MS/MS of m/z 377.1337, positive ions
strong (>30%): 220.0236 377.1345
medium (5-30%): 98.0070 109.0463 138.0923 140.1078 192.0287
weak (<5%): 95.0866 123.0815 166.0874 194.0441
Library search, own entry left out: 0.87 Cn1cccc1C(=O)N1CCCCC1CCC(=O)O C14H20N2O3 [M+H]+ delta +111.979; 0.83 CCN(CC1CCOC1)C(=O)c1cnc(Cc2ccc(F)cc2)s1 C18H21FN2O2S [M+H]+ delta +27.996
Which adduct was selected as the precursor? [M+H]+
Formula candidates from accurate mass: C19H21FN2O3S (+1.9 ppm), C10H18FN10O3P (-5.5 ppm), C10H20F3N6O4P (+7.6 ppm), C17H20F4N2OS (+8.4 ppm), C24H21ClO2 (+9.1 ppm); 129 CHNOPSFCl formulas within 10 ppm
Which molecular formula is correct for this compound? C19H21FN2O3S
The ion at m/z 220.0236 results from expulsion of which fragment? C8H15NO2
Structure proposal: O=C(O)CCC1CCCCN1C(=O)c1cnc(Cc2ccc(F)cc2)s1
Q: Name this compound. 3-(1-{2-[(4-fluorophenyl)methyl]-1,3-thiazole-5-carbonyl}piperidin-2-yl)propanoic acid
Instrument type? Bruker timsTOF Pro 2
Which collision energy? 20/40/60 eV combined
Collision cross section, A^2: 190.2
